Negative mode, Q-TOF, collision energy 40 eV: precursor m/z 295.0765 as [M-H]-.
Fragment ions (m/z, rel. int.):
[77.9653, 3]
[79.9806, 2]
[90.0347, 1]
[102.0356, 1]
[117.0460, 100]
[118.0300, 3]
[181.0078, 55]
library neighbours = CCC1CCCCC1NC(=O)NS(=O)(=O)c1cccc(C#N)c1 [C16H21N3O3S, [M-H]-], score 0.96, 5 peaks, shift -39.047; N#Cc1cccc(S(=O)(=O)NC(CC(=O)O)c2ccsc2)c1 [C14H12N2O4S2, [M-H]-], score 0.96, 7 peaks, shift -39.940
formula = C13H16N2O4S
precursor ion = C13H15N2O4S-
fragments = 181.0078 C7H5N2O2S-, 77.9653 NO2S-
rdbe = 7
smiles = CCC(C)(CNS(=O)(=O)c1cccc(C#N)c1)C(=O)O
